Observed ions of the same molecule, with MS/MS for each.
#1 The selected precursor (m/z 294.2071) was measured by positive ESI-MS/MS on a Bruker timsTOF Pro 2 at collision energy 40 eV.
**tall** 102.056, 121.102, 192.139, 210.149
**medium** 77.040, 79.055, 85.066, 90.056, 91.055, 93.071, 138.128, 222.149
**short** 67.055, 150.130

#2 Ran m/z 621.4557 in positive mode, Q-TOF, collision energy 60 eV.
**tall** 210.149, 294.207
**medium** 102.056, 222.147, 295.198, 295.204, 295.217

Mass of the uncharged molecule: 310.2264 from 294.2071 as [M+H-NH3]+, 310.2242 from 621.4557 as [2M+H]+.
What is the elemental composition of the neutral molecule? C17H30N2O3
Major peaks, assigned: from the [M+H-NH3]+ precursor, 210.149 C12H20NO2+; 192.139 C12H18NO+; 121.102 C9H13+; 102.056 C4H8NO2+; 93.071 C7H9+
Candidate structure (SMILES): NC1CC2CCCC(C1)C2NC(=O)CCOC1CCOCC1
